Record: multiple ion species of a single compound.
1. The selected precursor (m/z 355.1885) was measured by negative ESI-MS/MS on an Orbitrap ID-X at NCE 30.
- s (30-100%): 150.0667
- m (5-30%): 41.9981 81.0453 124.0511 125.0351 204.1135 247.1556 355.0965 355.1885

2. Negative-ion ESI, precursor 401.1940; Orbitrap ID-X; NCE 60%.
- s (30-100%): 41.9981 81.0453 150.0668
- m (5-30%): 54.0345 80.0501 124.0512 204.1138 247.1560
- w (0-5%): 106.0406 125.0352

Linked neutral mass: 356.1958 from 355.1885 as [M-H]-; 356.1958 from 401.1940 as [M+HCOO]-
Q: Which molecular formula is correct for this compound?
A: C18H24N6O2
Q: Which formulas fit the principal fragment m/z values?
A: from the [M-H]- precursor, 247.1556 C13H19N4O-; 204.1135 C11H14N3O-; 150.0667 C7H8N3O-; 81.0453 C4H5N2-; 41.9981 CNO-
Q: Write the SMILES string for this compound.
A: Cc1cn[nH]c1C(=O)N1CCN(C(=O)c2[nH]ncc2C)C2CCCCC21
